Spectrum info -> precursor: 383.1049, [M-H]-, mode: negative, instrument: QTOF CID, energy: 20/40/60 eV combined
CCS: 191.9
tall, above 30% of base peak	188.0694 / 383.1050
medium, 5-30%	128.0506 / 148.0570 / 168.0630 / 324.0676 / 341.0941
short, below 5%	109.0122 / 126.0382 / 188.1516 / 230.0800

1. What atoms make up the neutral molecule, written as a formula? C18H19F3N2O2S
2. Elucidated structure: CC(=O)NC(CC(=O)Nc1cccc(CCC(F)(F)F)c1)c1cccs1
3. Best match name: 3-acetamido-3-(thiophen-2-yl)-N-[3-(3,3,3-trifluoropropyl)phenyl]propanamide
